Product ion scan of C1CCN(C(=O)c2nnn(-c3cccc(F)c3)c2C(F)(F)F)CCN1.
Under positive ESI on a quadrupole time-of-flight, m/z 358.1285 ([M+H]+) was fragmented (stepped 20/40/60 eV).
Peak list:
strong (>30%): 230.024 358.129
medium (5-30%): 99.092 146.041 162.036 182.022 202.028 210.017 212.033 232.040
weak (<5%): 95.030 99.056 134.041 152.032 162.016 164.032 187.067 242.110 262.116 315.088
